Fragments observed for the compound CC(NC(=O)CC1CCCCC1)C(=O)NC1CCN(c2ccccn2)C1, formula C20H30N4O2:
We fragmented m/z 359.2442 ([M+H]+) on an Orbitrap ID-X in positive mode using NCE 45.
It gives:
strong (>30%): 44.0495 97.1011 147.0916 164.1182 235.1554
medium (5-30%): 55.0542 174.1027 192.1132
weak (<5%): 69.0698 107.0604 119.0604 125.0961
